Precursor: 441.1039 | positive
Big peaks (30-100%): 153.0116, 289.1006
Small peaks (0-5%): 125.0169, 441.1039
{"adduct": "[M+H]+", "candidate_formulas": "C14H23F3O10S (+0.5 ppm), C21H20N4O3S2 (-2.4 ppm), C11H21ClF3N6O5P (+3.3 ppm), C14H26F2O9S2 (-4.6 ppm), C13H21N4O11P (+5.0 ppm); 155 CHNOPSFCl formulas within 5 ppm", "formula": "C21H20N4O3S2", "fragments": "289.1006 C15H17N2O2S+; 153.0116 C6H5N2OS+", "smiles": "COc1cccc(C2CC(c3cccs3)=NN2C(=O)CSc2ncccn2)c1OC", "instrument": "Orbitrap ID-X", "collision_energy": "NCE 15%"}
